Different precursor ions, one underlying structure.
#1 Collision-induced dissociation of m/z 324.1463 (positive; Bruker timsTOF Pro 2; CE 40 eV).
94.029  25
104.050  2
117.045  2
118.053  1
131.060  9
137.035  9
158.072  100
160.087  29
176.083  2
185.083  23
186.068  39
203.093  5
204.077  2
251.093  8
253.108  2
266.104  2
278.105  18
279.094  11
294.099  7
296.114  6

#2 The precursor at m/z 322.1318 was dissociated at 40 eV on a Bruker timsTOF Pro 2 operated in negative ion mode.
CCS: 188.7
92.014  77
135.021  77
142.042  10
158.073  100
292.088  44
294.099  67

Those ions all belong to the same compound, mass 323.1390 from 324.1463 as [M+H]+, 323.1391 from 322.1318 as [M-H]-.
Q: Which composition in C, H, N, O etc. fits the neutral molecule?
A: C17H17N5O2
Q: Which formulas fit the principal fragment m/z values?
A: from the [M+H]+ precursor, 186.068 C10H8N3O+; 185.083 C10H9N4+; 160.087 C9H10N3+; 158.072 C9H8N3+; 94.029 C5H4NO+
Q: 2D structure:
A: CCOc1cccc(NC(=O)c2cncc(-c3cnn(C)c3)c2)n1
Q: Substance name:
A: N-(6-ethoxypyridin-2-yl)-5-(1-methyl-1H-pyrazol-4-yl)pyridine-3-carboxamide
